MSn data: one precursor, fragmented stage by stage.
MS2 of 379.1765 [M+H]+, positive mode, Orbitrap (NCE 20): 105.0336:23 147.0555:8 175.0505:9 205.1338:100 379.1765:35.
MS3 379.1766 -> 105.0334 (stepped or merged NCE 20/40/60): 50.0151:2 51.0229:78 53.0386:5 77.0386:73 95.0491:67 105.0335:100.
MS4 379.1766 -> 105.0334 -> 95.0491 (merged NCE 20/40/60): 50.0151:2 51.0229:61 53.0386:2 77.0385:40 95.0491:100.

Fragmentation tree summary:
C21H23N4O3+ -(C14H18N4O2)-> C7H5O+
1. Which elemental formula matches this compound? C21H22N4O3
2. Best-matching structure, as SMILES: C1CN(C(=O)c2ccccc2)CCCN1C(=O)Cn1c(=O)[nH]c2ccccc21
